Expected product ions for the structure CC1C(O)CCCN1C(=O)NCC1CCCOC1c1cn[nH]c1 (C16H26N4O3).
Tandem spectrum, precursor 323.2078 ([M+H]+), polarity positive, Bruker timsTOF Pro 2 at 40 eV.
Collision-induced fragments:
171.1133:6 / 165.1029:6 / 153.1027:100 / 147.0921:10 / 142.0867:26 / 135.0922:17 / 124.0762:12 / 121.0764:42 /
116.1074:17 / 114.0919:8 / 107.0609:11 / 99.0810:42 / 98.0969:88 / 96.0813:7 / 94.0657:14 / 81.0453:26
Ion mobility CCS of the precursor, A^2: 178.3
